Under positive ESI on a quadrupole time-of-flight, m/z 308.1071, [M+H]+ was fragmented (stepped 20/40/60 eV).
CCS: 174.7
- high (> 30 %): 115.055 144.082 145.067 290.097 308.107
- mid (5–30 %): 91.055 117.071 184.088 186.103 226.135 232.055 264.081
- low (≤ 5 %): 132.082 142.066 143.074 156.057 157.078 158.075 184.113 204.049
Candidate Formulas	C9H12F3N7O2 (-2.1 ppm), C14H17N3O3S (+2.5 ppm), C12H19F2N3S2 (+3.2 ppm); 45 CHNOPSFCl formulas within 10 ppm
Formula	C14H17N3O3S
Neutral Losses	H2O (water) to 290.097
Smiles	CC(O)CS(=O)(=O)c1nc(-c2ccc3c(c2)CCC3)n[nH]1
